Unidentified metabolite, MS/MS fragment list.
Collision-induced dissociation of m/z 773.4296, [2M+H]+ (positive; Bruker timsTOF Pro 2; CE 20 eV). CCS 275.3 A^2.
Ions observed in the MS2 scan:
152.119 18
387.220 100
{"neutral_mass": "386.2118", "precursor_ion": "C42H55F2N8O4+", "fragments": "152.119 C8H14N3+", "formula": "C21H27FN4O2", "rdbe": "10", "groups": "urea; benzene ring; piperidine; pyrazole; aryl fluoride", "smiles": "N(CC1(c2ccc(F)cc2)CCOCC1)C(=O)N1CCCCC1c1cc[nH]n1", "name": "N-{[4-(4-fluorophenyl)oxan-4-yl]methyl}-2-(1H-pyrazol-3-yl)piperidine-1-carboxamide"}
